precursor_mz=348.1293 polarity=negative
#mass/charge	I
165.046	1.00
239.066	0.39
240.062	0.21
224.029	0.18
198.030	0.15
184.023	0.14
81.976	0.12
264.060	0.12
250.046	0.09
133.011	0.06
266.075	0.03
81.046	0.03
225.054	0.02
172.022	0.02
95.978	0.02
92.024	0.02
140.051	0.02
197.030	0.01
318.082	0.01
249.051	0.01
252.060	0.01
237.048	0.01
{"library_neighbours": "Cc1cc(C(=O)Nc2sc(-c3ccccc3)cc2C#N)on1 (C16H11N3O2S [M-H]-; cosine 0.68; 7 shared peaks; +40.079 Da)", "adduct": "[M-H]-", "candidate_formulas": "C19H19N5S (+1.3 ppm), C13H26F3NO2S2 (+2.5 ppm), C8H16F5N9O (-9.2 ppm); 63 CHNOPSFCl formulas within 10 ppm", "formula": "C19H19N5S", "groups": "benzene ring; thiophene; pyrazole; pyrimidine", "smiles": "Cc1nc(NC(C)c2ccnn2C)c2cc(-c3ccccc3)sc2n1", "instrument": "Bruker timsTOF Pro 2", "collision_energy": "60 eV", "ccs": "190.4"}
